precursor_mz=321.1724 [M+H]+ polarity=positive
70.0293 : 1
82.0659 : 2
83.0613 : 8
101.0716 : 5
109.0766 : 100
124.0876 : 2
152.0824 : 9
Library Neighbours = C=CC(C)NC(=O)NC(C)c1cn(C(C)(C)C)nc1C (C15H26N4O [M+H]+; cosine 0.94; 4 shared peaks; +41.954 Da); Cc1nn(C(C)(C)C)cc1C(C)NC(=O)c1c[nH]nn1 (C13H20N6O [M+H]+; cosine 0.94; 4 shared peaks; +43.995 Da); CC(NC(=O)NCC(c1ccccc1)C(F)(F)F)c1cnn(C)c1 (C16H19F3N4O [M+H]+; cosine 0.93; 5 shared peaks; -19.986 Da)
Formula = C16H21FN4O2
Fragments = 152.0824 C7H10N3O+, 101.0716 C4H9N2O+, 83.0613 C4H7N2+
Smiles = C(C)(NC(=O)NCC(C)Oc1cccc(F)c1)c1cnn(C)c1
Instrument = Bruker timsTOF Pro 2
Collision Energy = 40 eV
Ccs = 170.7
